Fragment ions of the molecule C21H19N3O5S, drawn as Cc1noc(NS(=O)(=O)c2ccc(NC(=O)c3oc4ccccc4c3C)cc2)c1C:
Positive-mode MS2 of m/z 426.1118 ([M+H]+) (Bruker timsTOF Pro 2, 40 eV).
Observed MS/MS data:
ms2 = [(86.061, 2), (112.064, 2), (113.071, 5), (159.045, 73), (222.092, 7), (234.056, 2), (235.063, 3), (250.087, 100)]
Collision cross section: 196.9
